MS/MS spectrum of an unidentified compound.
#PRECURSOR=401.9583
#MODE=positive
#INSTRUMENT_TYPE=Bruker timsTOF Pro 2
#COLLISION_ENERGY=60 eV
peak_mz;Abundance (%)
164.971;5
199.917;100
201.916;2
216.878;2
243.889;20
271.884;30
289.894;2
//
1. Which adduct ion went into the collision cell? [M+H]+
2. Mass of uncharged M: 400.9503
3. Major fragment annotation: 271.884 C8H3BrNOS2+; 243.889 C7H3BrNS2+; 164.971 C7H3NS2+
4. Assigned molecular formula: C13H12BrN3O3S2
5. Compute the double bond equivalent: 9
6. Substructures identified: amide; morpholine; thiophene; thiazole; aryl bromide
7. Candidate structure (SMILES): NC(=O)C1CN(C(=O)c2csc(-c3cc(Br)cs3)n2)CCO1
